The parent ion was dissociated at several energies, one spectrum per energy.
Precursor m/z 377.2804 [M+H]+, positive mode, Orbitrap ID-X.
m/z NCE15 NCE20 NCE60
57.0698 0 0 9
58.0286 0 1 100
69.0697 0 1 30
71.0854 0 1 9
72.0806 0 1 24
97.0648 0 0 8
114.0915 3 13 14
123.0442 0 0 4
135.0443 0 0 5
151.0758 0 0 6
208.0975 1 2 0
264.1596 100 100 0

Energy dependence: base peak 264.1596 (C15H22NO3+) at low CE -> 58.0286 (C2H4NO+) at high CE.
1. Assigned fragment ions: 264.1596 C15H22NO3+, 114.0915 C6H12NO+, 72.0806 C4H10N+, 69.0697 C5H9+, 58.0286 C2H4NO+
2. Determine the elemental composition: C22H36N2O3
3. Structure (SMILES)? CCOc1cc(CNC2CCC(C)CC2)ccc1OCC(=O)NC(C)(C)C
